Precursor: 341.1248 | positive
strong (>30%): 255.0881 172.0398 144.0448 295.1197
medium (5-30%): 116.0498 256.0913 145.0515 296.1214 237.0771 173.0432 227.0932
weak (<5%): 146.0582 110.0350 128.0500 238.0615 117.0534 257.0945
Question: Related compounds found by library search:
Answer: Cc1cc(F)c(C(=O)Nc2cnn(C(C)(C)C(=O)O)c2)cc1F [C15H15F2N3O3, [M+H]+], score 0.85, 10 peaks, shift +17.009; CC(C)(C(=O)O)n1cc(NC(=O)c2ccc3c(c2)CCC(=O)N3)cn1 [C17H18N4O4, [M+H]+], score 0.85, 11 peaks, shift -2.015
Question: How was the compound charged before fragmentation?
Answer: [M+H]+
Question: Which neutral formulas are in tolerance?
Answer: C17H16N4O4 (+1.1 ppm), C11H17N8O3P (+4.1 ppm), C11H25N4O2PS2 (+5.5 ppm), C11H21ClN4O6 (+7.5 ppm); 72 CHNOPSFCl formulas within 10 ppm
Question: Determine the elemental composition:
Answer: C17H16N4O4
Question: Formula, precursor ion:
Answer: C17H17N4O4+
Question: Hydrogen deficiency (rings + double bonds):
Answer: 12
Question: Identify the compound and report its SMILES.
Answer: CC(C)(C(=O)O)n1cc(NC(=O)c2cc(O)nc3ccccc23)cn1
Question: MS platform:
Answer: Bruker timsTOF Pro 2
Question: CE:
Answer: 40 eV
Question: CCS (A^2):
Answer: 173.1
